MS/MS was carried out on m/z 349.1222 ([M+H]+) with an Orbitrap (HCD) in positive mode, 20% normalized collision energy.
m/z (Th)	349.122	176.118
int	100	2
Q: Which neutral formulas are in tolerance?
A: C15H14F2N6O2 (+0.8 ppm), C17H18ClFN4O (-1.1 ppm), C11H26Cl2N4O2S (-1.2 ppm); 47 CHNOPSFCl formulas within 5 ppm
Q: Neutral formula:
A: C17H18ClFN4O
Q: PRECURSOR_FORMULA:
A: C17H19ClFN4O+
Q: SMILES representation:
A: n1c(CNC(=O)c2ccc(F)cc2Cl)cc(C)nc1N1CCCC1
